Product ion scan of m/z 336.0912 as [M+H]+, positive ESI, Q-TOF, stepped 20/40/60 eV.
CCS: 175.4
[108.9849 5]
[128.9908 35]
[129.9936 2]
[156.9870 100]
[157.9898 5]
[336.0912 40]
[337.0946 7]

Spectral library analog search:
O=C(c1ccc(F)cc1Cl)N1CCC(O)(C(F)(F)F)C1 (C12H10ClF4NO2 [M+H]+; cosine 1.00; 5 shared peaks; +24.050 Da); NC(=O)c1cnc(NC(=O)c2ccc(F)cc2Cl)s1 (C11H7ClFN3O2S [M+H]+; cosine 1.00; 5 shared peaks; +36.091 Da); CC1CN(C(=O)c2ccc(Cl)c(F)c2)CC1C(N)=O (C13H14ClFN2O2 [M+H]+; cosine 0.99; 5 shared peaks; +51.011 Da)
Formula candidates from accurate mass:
C16H15ClFN3O2 (+0.7 ppm), C8H22ClN5O3S2 (-4.0 ppm), C9H12ClF2N9O (+5.3 ppm), C7H16F3N7OS2 (+8.8 ppm), C10H22FNO6S2 (-10.0 ppm); 75 CHNOPSFCl formulas within 10 ppm
Composition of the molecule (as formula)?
C16H15ClFN3O2
RDBE:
10
Propose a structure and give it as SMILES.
O=C(c1ccc(Cl)c(F)c1)N1CCC(c2nc(C3CC3)no2)C1
